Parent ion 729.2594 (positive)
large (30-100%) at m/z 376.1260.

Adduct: [2M+Na]+
Formula: C17H18F3N3O2
Precursor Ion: C34H36F6N6NaO4+
Rdbe: 9
Instrument: Bruker timsTOF Pro 2
Collision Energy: 40 eV
Ccs: 255.2
